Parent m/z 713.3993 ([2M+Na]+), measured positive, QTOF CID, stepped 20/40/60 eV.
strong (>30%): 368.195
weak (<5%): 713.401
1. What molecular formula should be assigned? C19H27N3O3
